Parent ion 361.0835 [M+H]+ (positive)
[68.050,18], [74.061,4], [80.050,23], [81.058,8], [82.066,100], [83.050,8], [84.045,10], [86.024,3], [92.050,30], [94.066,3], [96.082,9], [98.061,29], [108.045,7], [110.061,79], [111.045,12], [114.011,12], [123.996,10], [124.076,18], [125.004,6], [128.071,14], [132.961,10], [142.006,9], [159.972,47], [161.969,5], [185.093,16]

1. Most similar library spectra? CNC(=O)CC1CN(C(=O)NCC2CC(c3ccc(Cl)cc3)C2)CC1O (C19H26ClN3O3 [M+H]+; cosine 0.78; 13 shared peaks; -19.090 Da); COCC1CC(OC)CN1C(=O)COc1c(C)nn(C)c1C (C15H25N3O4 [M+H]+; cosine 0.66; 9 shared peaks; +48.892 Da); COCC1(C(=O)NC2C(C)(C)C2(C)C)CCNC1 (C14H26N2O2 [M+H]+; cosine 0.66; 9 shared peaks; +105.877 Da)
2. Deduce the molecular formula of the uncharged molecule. C14H18Cl2N4O3
3. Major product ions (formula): 159.972 C6H4Cl2N+; 110.061 C6H8NO+; 98.061 C5H8NO+; 92.050 C6H6N+; 82.066 C5H8N+
4. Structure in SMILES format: CNC(=O)CC1CN(C(=O)NCc2c(Cl)cncc2Cl)CC1O
5. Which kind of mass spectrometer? Bruker timsTOF Pro 2
6. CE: 60 eV
7. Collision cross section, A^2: 178.2
